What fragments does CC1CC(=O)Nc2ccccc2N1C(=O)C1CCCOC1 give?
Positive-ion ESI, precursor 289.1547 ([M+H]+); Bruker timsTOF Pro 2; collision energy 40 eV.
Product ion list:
|M/Z|norm. int.|Ion|
|---:|---:|---:|
|67.0548|5|C5H7+|
|69.0342|12|C4H5O+|
|85.0653|14|C5H9O+|
|92.0504|3|C6H6N+|
|93.0578|7|C6H7N+|
|109.0765|8|C6H9N2+|
|118.0655|4|C8H8N+|
|119.0621|3|C7H7N2+|
|131.0607|2|C8H7N2+|
|133.0759|2|C8H9N2+|
|135.0921|100|C8H11N2+|
|159.0921|40|C10H11N2+|
|177.1026|9|C10H13N2O+|
|185.1081|2|C12H13N2+|
|203.1183|10|C12H15N2O+|
